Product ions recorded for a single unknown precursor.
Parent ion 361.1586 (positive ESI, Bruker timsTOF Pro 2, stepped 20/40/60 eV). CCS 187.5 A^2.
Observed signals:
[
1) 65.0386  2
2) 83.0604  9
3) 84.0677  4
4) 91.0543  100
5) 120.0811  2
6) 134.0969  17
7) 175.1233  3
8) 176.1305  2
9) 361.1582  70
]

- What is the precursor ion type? [M+H]+
- Composition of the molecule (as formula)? C19H24N2O3S
- 2D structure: CCOc1ccc(S(=O)(=O)N2CCN(Cc3ccccc3)CC2)cc1
- Best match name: 1-benzyl-4-(4-ethoxybenzenesulfonyl)piperazine
